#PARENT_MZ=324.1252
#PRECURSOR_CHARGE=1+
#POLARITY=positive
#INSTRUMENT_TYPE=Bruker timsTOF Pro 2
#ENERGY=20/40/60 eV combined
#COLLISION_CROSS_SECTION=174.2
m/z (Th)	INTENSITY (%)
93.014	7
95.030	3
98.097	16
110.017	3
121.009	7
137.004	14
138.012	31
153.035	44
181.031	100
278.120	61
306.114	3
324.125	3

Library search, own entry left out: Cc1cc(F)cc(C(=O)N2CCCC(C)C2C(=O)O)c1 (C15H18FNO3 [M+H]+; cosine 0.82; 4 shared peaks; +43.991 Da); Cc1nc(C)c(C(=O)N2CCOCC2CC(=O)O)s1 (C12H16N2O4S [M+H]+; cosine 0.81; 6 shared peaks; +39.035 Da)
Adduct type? [M+H]+
Enter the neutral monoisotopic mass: 323.1169
Formulas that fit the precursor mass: C11H19ClF5N3 (-2.6 ppm), C16H18FNO5 (+3.2 ppm), C13H23Cl2N3O2 (+3.7 ppm), C14H18ClN5O2 (+9.3 ppm); 45 CHNOPSFCl formulas within 10 ppm
Write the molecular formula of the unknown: C16H18FNO5
What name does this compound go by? 1-[3-fluoro-5-(methoxycarbonyl)benzoyl]-3-methylpiperidine-2-carboxylic acid
Please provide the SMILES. c1(C(=O)N2CCCC(C)C2C(=O)O)cc(F)cc(C(=O)OC)c1
